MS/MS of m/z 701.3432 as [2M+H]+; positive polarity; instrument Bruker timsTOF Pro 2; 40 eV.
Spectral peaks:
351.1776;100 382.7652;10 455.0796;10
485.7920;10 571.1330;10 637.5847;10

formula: C18H26N2O3S
precursor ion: C36H53N4O6S2+
